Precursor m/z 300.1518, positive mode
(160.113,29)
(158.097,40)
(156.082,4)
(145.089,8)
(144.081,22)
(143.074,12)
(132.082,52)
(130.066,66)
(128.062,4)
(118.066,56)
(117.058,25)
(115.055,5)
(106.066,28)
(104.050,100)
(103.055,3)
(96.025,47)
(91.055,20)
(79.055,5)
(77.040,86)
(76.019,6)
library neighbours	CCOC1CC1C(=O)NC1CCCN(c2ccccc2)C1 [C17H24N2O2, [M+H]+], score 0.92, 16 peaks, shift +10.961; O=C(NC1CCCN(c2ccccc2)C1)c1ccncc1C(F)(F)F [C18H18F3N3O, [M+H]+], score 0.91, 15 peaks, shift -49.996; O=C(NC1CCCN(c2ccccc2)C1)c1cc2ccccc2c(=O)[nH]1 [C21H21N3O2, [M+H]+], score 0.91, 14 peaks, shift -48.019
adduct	[M+H]+
formula	C17H18FN3O
fragments	145.089 C10H11N+; 96.025 C5H3FN+
groups	amide, aniline nitrogen, benzene ring, pyridine, piperidine, aryl fluoride
smiles	O=C(NC1CCCN(c2ccccc2)C1)c1ccc(F)cn1
instrument	Bruker timsTOF Pro 2
collision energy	60 eV
ccs	174.3
